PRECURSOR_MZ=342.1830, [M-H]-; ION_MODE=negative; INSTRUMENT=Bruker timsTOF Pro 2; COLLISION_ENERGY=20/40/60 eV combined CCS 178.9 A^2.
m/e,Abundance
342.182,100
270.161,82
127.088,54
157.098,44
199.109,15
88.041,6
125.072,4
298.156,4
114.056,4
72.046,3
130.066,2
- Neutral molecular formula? C19H25N3O3
- Peak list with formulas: 270.161 C16H20N3O-; 157.098 C7H13N2O2-; 127.088 C6H11N2O-
- How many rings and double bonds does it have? 9
- Translate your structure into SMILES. Cc1ccc2[nH]cc(CCC(=O)N3CCN(C(=O)C(C)O)CC3)c2c1
